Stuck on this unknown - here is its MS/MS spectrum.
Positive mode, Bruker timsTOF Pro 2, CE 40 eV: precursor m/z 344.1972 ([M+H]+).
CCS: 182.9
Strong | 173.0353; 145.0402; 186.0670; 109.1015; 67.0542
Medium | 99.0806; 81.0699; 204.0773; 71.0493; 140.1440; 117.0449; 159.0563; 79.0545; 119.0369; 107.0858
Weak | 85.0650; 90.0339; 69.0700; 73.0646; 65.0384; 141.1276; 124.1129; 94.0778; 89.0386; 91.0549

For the [M+H]+ case the neutral comes to 344.1972 - 1.0073 = 343.1899 Da.
38 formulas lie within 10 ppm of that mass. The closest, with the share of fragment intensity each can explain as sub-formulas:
C10H27FN7O3P +0.6 ppm, 73%
C19H25N3O3 +1.0 ppm, 100%
C15H21N9O +8.8 ppm, 74%
m/z 173.0353 cannot arise from C15H21N9O, but from C19H25N3O3 it is readily C9H5N2O2+.
Since C19H25N3O3 explains more fragment intensity than any rival, it was chosen (+1.0 ppm, RDBE 9).
Formulas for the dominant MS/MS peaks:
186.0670 C10H8N3O+, loss of C9H18O2
173.0353 C9H5N2O2+, loss of C10H21NO
145.0402 C8H5N2O+, loss of C11H21NO2
109.1015 C8H13+, loss of C11H13N3O3
67.0542 C5H7+, loss of C14H19N3O3
Annotated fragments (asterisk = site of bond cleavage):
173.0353 *C(=O)c1n[nH]c2ccccc2c1=O
145.0402 *c1n[nH]c2ccccc2c1=O
109.1015 *C1CC(*)C1(CC)CC
67.0542 *C(*)(CC)CC
Confirmed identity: N-(2,2-diethyl-3-methoxycyclobutyl)-N-methyl-4-oxo-1,4-dihydrocinnoline-3-carboxamide, C19H25N3O3, CCC1(CC)C(OC)CC1N(C)C(=O)c1n[nH]c2ccccc2c1=O
